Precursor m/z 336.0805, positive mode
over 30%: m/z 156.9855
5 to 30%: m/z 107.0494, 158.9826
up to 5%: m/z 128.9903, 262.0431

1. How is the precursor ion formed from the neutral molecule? [M+H]+
2. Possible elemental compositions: C17H15ClFNO3 (+2.3 ppm), C15H11F6NO (-3.8 ppm), C8H20ClFN5O2PS (-4.7 ppm), C14H13N3O7 (-6.3 ppm); 89 CHNOPSFCl formulas within 10 ppm
3. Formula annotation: C17H15ClFNO3
4. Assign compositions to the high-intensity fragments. 262.0431 C14H10ClFNO+; 156.9855 C7H3ClFO+
5. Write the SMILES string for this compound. CC(Cc1ccc(NC(=O)c2ccc(Cl)cc2F)cc1)C(=O)O
6. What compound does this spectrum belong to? 3-[4-(4-chloro-2-fluorobenzamido)phenyl]-2-methylpropanoic acid
7. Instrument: Bruker timsTOF Pro 2
8. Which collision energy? 40 eV
9. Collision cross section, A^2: 179.1
